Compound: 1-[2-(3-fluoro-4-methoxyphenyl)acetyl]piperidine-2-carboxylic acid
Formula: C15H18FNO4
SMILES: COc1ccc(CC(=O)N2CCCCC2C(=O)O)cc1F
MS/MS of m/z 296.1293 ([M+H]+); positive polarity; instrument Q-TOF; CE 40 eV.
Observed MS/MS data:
m/z 77.040 23; 84.082 586; 105.034 40; 130.087 209; 139.056 999.
